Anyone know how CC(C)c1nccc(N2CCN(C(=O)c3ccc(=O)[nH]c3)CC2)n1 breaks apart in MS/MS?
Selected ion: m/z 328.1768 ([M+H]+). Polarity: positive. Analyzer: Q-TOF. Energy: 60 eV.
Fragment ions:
191.130 = 2% C10H15N4+ | 191.082 = 9% C10H11N2O2+ | 164.119 = 15% C9H14N3+ | 150.103 = 5% C8H12N3+ |
149.094 = 4% | 148.087 = 7% C8H10N3+ | 138.104 = 5% C7H12N3+ | 137.106 = 4% C8H13N2+ |
123.087 = 4% | 122.080 = 7% | 122.024 = 100% C6H4NO2+ | 121.077 = 4% C7H9N2+ |
107.061 = 3% C6H7N2+ | 95.061 = 7% C5H7N2+ | 94.029 = 34% C5H4NO+ | 69.046 = 2% |
66.035 = 2% C4H4N+
